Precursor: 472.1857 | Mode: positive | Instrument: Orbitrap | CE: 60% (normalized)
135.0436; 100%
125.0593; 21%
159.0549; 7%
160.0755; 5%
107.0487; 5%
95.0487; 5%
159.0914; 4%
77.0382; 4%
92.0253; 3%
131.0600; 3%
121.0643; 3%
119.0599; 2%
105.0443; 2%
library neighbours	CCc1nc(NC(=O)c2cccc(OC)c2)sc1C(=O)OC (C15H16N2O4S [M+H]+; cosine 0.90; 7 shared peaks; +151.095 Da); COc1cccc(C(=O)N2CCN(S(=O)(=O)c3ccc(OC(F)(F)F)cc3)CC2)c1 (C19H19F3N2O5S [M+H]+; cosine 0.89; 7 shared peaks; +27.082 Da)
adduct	[M+H]+
formula	C27H25N3O5
precursor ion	C27H26N3O5+
smiles	COc1cccc(C(=O)N(C(=O)c2cccc(OC)c2)c2c(C)n(C)n(-c3ccccc3)c2=O)c1
name	N-(1,5-dimethyl-3-oxo-2-phenyl-2,3-dihydro-1H-pyrazol-4-yl)-3-methoxy-N-(3-methoxybenzoyl)benzamide
